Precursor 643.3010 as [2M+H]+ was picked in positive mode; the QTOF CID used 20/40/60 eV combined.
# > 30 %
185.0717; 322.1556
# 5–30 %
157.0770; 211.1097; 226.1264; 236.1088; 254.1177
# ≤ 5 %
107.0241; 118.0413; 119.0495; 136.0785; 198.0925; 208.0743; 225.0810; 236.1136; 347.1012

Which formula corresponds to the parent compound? C19H19N3O2
Can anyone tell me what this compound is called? N-(2-ethoxyphenyl)-4-[(1H-pyrazol-1-yl)methyl]benzamide
What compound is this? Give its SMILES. CCOc1ccccc1NC(=O)c1ccc(Cn2cccn2)cc1
